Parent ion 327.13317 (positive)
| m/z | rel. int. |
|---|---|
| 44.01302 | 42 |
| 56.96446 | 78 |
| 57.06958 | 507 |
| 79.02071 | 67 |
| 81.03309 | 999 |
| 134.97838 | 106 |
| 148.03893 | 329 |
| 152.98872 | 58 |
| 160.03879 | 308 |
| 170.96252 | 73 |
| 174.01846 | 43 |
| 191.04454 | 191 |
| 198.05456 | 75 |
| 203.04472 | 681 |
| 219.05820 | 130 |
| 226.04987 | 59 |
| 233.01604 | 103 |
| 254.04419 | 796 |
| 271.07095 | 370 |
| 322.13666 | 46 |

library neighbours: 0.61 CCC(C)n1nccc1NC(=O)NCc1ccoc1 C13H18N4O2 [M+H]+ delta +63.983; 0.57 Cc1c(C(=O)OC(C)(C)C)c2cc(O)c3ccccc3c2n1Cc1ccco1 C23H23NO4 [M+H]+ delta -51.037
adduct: [M+H]+
candidate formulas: C11H20F6N2S (+2.3 ppm), C18H18N2O4 (-2.3 ppm), C8H19ClF4N6O (+4.3 ppm), C11H18N8O2S (-4.4 ppm); 28 CHNOPSFCl formulas within 5 ppm
formula: C18H18N2O4
neutral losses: C4H8 (butene) to 271.07095
diagnostic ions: 57.06958 = butyl cation
smiles: CC(C)CNC(=O)c1ccc2c(c1)C(=O)N(Cc1ccco1)C2=O
instrument: Orbitrap ID-X
collision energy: 45% (normalized)
